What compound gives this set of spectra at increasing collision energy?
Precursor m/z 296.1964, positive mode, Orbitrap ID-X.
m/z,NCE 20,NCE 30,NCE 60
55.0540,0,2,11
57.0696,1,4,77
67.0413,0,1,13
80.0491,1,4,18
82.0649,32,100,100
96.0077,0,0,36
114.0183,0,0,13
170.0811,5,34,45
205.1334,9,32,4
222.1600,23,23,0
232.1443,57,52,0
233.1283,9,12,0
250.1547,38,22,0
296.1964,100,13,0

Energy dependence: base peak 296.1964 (C15H26N3O3+) at low CE -> 82.0649 (C5H8N+) at high CE.
Which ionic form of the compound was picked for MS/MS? [M+H]+
Which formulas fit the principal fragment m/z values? 250.1547 C13H20N3O2+; 233.1283 C13H17N2O2+; 232.1443 C13H18N3O+; 222.1600 C12H20N3O+; 205.1334 C12H17N2O+; 96.0077 C4H2NO2+; 82.0649 C5H8N+; 80.0491 C5H6N+
Best-fit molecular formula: C15H25N3O3
What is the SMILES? CCOC1CN(C(=O)c2coc(C(C)(C)C)n2)CC1CN
